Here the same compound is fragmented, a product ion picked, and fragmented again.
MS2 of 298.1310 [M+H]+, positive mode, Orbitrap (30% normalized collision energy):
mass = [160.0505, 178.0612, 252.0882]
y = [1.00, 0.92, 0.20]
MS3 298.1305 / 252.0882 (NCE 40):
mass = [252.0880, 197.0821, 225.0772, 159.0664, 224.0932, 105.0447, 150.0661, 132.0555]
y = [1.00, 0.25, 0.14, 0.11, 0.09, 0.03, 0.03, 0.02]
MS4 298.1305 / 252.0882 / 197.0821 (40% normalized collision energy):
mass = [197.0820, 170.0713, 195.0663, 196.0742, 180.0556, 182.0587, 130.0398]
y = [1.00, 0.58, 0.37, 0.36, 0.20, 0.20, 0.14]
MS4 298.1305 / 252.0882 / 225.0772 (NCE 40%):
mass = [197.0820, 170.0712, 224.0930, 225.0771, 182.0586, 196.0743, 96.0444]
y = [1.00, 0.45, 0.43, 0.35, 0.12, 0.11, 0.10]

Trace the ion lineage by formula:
C15H16N5O2+, minus C2H6O gives C13H10N5O+, minus C2HNO gives C11H9N4+
C15H16N5O2+, minus C2H6O gives C13H10N5O+, minus CHN gives C12H9N4O+
FORMULA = C15H15N5O2
SMILES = CCOc1ncccc1NC(=O)c1cnn2ccc(C)nc12
